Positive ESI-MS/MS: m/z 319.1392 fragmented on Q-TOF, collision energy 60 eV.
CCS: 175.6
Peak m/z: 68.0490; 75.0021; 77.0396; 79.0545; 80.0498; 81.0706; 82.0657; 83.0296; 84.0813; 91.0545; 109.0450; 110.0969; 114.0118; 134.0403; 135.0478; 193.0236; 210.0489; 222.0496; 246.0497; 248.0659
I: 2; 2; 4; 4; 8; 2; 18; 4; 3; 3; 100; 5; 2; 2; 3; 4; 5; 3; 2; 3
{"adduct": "[M+H]+", "formula": "C16H19FN4S", "smiles": "Fc1ccc(Cc2nnc(N3CCC4CCC(C3)N4)s2)cc1", "name": "3-{5-[(4-fluorophenyl)methyl]-1,3,4-thiadiazol-2-yl}-3,9-diazabicyclo[4.2.1]nonane"}
